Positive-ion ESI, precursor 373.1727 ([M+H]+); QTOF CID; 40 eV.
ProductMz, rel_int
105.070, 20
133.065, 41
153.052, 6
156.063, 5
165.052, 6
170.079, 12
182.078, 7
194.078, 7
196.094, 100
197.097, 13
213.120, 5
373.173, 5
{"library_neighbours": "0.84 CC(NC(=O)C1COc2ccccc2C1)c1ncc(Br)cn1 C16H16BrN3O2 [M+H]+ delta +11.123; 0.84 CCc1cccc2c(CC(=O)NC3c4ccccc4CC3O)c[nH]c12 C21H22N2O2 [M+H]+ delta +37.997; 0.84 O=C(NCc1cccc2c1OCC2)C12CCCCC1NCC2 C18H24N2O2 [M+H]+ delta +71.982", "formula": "C21H22F2N2O2", "fragments": "196.094 C11H12F2N+, 194.078 C11H10F2N+, 182.078 C10H10F2N+, 170.079 C9H10F2N+, 165.052 C10H7F2+, 153.052 C9H7F2+, 133.065 C9H9O+, 105.070 C8H9+", "smiles": "N1(C)CCC(NC(=O)C2COc3ccccc3C2)C1c1ccc(F)c(F)c1"}
